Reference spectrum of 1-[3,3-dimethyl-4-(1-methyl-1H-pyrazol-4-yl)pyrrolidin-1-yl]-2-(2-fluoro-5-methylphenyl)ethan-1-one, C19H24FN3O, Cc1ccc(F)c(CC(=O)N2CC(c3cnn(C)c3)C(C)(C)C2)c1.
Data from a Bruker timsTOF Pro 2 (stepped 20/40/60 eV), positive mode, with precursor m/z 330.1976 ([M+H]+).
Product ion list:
**Abundant** 330.1980, 123.0608, 95.0604
**Less abundant** 151.1234, 163.1235, 180.1500
**Low abundance** 98.0966, 103.0544, 83.0603, 77.0387
Ion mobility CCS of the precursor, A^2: 182.6
